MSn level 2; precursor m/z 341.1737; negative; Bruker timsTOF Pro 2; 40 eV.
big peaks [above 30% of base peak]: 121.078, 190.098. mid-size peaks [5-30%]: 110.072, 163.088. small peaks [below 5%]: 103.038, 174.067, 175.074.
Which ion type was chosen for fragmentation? [M-H]-. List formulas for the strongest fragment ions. 190.098 C10H12N3O-, 163.088 C9H11N2O-, 121.078 C7H9N2-. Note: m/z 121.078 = C7H9N2-. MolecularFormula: C17H22N6O2. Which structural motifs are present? amide, lactam, aniline nitrogen, pyridine, pyrazole. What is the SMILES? Cc1cc(N2CCC(NC(=O)c3ccnc(N(C)C)c3)C2=O)n(C)n1.
